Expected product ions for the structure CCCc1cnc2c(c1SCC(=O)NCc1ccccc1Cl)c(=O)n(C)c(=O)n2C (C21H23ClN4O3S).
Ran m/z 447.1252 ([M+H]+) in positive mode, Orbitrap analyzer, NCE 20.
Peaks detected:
strong (>30%): 278.0959 [C13H16N3O2S+] 306.0908 [C14H16N3O3S+]
medium (5-30%): 264.0800 [C12H14N3O2S+] 447.1250 [C21H24ClN4O3S+] 125.0150 [C7H6Cl+] 250.1186
weak (<5%): 374.1266 142.0414 [C7H9ClN+]
